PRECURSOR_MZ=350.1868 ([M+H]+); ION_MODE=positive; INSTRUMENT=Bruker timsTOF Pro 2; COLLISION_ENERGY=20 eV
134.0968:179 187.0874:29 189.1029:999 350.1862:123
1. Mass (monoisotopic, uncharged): 349.1790
2. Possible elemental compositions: C21H23N3O2 (+1.4 ppm), C17H19N9 (+9.1 ppm), C18H24F5N (-9.6 ppm); 39 CHNOPSFCl formulas within 10 ppm
3. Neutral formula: C21H23N3O2
4. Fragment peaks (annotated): 189.1029 C11H13N2O+, 134.0968 C9H12N+
5. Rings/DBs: 12
6. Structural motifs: amide, lactam, aniline nitrogen, benzene ring
7. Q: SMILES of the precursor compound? CN1CCc2ccc(NCC(=O)N3CCCc4ccccc43)cc2C1=O
